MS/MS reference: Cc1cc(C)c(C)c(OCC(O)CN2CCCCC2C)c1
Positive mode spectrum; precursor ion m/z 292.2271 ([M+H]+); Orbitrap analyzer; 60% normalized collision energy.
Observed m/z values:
**major (> 30 %)** 98.096 [C6H12N+] 112.112 [C7H14N+]
**moderate (5–30 %)** 44.049 [C2H6N+] 55.054 [C4H7+] 70.065 [C4H8N+] 83.085 [C6H11+] 84.080 [C5H10N+] 119.085 [C9H11+] 138.128 [C9H16N+] 140.143 [C9H18N+] 149.096 [C10H13O+] 156.138 [C9H18NO+]
